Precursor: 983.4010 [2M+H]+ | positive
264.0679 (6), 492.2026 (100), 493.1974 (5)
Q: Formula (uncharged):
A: C29H25N5O3
Q: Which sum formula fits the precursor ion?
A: C58H51N10O6+
Q: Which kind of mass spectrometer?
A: Bruker timsTOF Pro 2
Q: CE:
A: 40 eV
Q: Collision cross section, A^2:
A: 288.0
